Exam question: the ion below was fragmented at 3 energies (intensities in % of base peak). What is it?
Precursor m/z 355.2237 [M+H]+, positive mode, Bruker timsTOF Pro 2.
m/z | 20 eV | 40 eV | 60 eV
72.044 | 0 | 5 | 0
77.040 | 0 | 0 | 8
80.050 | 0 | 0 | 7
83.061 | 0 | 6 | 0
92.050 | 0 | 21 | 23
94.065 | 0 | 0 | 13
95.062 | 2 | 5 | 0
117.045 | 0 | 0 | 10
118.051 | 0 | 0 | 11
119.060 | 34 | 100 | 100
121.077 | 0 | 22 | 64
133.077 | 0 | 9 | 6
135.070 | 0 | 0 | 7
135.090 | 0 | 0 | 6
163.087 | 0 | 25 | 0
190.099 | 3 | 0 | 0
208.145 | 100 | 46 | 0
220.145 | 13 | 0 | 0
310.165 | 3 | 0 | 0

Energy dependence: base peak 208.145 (C11H18N3O+) at low CE -> 119.060 (C7H7N2+) at high CE.
Q: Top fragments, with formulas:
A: 220.145 C12H18N3O+, 208.145 C11H18N3O+, 163.087 C9H11N2O+, 121.077 C7H9N2+, 119.060 C7H7N2+, 118.051 C7H6N2+, 94.065 C6H8N+, 92.050 C6H6N+
Q: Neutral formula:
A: C19H26N6O
Q: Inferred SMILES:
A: CCN1C(=O)CCC(CNCc2cc(C#N)n(C)c2)C1c1cnn(C)c1
